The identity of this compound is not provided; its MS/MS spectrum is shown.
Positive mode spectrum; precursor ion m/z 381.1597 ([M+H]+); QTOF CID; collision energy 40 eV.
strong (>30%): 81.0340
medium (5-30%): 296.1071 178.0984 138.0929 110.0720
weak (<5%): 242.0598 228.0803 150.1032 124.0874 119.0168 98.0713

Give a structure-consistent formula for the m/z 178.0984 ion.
C9H12N3O+
Identify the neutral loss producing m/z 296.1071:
C4H7NO
Which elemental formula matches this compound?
C17H24N4O4S
Unsaturation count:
8
functional_groups:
amide, sulfone, tertiary amine, furan, pyrazole
Proposed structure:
CCN(CC(=O)Nc1cc(C)nn1C1CCS(=O)(=O)C1)Cc1ccoc1
Common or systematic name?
N-[1-(1,1-dioxo-1lambda6-thiolan-3-yl)-3-methyl-1H-pyrazol-5-yl]-2-{ethyl[(furan-3-yl)methyl]amino}acetamide
